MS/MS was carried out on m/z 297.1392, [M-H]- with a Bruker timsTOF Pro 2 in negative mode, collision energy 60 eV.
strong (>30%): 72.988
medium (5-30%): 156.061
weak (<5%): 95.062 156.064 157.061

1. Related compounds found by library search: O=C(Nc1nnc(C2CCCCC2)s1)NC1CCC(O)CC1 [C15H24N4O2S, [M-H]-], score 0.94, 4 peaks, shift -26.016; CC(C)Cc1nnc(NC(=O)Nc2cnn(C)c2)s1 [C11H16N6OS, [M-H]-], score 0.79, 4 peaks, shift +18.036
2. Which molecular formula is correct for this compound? C13H22N4O2S
3. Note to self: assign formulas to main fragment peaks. 156.061 C6H10N3S-; 95.062 C5H7N2-
4. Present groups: urea
5. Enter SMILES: CC(C)Cc1nnc(NC(=O)NC2(C)CCOCC2)s1
